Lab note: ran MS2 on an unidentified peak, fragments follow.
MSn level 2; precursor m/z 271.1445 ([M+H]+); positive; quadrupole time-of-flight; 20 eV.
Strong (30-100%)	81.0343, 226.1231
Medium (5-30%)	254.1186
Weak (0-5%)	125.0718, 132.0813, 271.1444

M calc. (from [M+H]+): 271.1445 - 1.0073 = 270.1372 Da
Considering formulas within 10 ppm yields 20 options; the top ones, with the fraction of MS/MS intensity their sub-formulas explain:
C7H20FN6O2P +1.1 ppm, 100%
C16H18N2O2 +1.5 ppm, 100%
C13H19FN2O3 -2.8 ppm, 100%
C10H20F2N2O4 -7.0 ppm, 99%
C9H15FN8O +7.2 ppm, 100%
Rather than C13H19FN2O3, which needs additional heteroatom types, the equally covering C16H18N2O2 is selected (+1.5 ppm, RDBE 9).
Here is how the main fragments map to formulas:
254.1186 C16H16NO2+, loss of ammonia (H3N)
226.1231 C15H16NO+, loss of formamide (or NH3 + CO) (CH3NO)
81.0343 C5H5O+, loss of C11H14N2O
Solution: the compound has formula C16H18N2O2 and SMILES CC1c2ccccc2CCN1C(=O)c1ccc(CN)o1.
